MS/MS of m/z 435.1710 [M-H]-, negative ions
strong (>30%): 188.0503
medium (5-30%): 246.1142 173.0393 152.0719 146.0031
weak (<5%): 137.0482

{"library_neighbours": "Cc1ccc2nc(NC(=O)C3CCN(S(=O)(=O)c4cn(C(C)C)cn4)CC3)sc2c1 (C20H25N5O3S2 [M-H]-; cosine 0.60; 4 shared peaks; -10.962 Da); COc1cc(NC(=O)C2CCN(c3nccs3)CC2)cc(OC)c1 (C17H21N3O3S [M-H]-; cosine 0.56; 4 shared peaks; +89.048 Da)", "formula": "C20H28N4O5S", "fragments": "173.0393 C6H9N2O2S-, 152.0719 C8H10NO2-, 146.0031 C3H4N3O2S-", "groups": "amide, methoxy, sulfonamide, benzene ring, piperidine, imidazole", "smiles": "COc1cc(NC(=O)C2CCN(S(=O)(=O)c3cn(C(C)C)cn3)CC2)cc(OC)c1", "name": "N-(3,5-DIMETHOXYPHENYL)-1-{[1-(PROPAN-2-YL)-1H-IMIDAZOL-4-YL]SULFONYL}PIPERIDINE-4-CARBOXAMIDE", "instrument": "Orbitrap ID-X", "collision_energy": "45% (normalized)"}
